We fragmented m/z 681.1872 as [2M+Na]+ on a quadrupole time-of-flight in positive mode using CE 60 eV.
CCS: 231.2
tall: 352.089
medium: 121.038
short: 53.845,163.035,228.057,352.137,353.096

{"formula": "C14H14F3N3O3", "precursor_ion": "C28H28F6N6NaO6+", "groups": "urea, benzene ring, trifluoromethyl", "smiles": "Cc1cc(NC(=O)NCc2cccc(OCC(F)(F)F)c2)no1"}
